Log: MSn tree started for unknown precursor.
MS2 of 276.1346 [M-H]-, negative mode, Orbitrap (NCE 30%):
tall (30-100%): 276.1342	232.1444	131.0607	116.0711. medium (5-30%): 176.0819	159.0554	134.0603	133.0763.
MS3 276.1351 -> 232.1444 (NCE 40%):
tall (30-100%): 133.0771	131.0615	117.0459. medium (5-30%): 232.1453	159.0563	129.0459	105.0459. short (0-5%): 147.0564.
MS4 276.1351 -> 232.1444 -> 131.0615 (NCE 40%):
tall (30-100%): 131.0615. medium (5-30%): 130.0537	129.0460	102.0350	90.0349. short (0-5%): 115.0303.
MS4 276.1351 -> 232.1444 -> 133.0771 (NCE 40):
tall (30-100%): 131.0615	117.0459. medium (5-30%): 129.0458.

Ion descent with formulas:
C14H18N3O3- -(CO2)-> C13H18N3O- -(C5H11NO)-> C8H7N2-
C14H18N3O3- -(CO2)-> C13H18N3O- -(C5H9NO)-> C8H9N2-
Which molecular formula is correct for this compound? C14H19N3O3. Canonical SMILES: O=C(O)CCCCNC(=O)C1CCc2ncncc2C1.
